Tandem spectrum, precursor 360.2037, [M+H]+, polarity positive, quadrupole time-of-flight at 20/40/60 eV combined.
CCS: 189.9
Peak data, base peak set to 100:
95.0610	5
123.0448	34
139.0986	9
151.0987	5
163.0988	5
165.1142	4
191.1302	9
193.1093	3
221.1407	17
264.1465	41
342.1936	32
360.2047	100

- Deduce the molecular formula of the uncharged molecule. C18H25N5O3
- 2D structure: Cc1cc(C)c(C(=O)NC2CCOCC2Nc2cc(N(C)C)ncn2)o1
